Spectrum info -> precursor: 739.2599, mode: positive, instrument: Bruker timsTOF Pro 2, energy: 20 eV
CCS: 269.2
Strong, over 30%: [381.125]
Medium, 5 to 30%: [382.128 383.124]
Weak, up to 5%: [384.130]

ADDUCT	[2M+Na]+
FORMULA	C19H22N2O3S
